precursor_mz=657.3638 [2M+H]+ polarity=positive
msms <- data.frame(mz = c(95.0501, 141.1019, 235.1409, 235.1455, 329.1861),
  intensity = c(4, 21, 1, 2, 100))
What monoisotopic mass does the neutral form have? 328.1787
Identify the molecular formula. C19H24N2O3
Structural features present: amide, secondary amine, benzene ring, pyrrolidine, furan
Compound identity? methyl({1-[5-methyl-4-(phenoxymethyl)furan-2-carbonyl]pyrrolidin-3-yl}methyl)amine
What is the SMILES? c1(C(=O)N2CCC(CNC)C2)cc(COc2ccccc2)c(C)o1
Which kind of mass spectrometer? Bruker timsTOF Pro 2
Collision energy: 40 eV
CCS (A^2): 253.3
